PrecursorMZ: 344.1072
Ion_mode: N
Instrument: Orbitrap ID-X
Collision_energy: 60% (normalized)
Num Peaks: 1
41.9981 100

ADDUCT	[M-H]-
FORMULA	C17H19N3O3S
FRAGMENTS	41.9981 CNO-
SMILES	CC1(c2ccccc2)CN(C(=O)Nc2ccc(S(C)(=O)=O)cn2)C1
